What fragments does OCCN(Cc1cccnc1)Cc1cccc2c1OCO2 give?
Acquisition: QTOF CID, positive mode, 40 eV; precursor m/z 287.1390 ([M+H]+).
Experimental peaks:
strong (>30%): 135.045 [C8H7O2+]
medium (5-30%): 77.039 [C6H5+] 79.055 [C6H7+] 94.066 [C6H8N+] 105.034 [C7H5O+]
weak (<5%): 194.081 [C10H12NO3+]
Collision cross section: 163.6
